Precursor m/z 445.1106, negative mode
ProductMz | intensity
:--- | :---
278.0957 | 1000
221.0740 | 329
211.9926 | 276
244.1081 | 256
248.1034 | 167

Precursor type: [M-H]-. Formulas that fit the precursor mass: C21H23ClN4O3S (-0.1 ppm), C18H27Cl2F3N2OS (+1.2 ppm), C11H15F5N10O4 (-4.3 ppm); 159 CHNOPSFCl formulas within 5 ppm. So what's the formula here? C21H23ClN4O3S. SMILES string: CCCc1cnc2c(c1SCC(=O)NCc1ccccc1Cl)c(=O)n(C)c(=O)n2C. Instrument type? Orbitrap ID-X. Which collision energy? NCE 20%.
